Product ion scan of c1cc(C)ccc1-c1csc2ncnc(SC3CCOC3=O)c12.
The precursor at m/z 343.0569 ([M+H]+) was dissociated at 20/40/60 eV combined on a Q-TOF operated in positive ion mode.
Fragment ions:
over 30%: 257.0207 [C13H9N2S2+] / 343.0578 [C17H15N2O2S2+] | 5 to 30%: 224.0445 / 225.0486 [C13H9N2S+] / 251.0640 / 259.0261 / 285.0519 [C15H13N2S2+] / 297.0518 [C16H13N2S2+]
CCS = 173.8
